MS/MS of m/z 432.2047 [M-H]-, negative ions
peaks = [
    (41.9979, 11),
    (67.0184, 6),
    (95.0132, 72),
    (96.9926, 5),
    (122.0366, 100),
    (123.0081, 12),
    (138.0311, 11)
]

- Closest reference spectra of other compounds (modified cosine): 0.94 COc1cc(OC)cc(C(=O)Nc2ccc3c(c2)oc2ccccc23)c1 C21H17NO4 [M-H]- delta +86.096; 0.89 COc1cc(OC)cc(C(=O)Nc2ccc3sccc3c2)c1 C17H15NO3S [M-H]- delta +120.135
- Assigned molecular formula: C24H27N5O3
- Rings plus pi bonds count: 14
- Which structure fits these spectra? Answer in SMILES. COc1cc(OC)cc(C(=O)Nc2ccc(-c3ccc(N4CCN(C)CC4)nn3)cc2)c1
- Instrument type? Orbitrap ID-X
- Energy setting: NCE 60
